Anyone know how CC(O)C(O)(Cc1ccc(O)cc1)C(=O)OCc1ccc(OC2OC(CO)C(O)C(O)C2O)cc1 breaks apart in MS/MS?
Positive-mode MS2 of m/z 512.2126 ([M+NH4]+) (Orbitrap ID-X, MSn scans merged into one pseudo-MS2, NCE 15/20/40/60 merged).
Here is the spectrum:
big peaks:
107.0489 [C7H7O+]
mid-size peaks:
51.0230 [C4H3+] 77.0385 [C6H5+] 95.0491 [C6H7O+]
small peaks:
53.0386 [C4H5+] 55.0179 [C3H3O+] 79.0541 [C6H7+] 333.1335 [C18H21O6+]
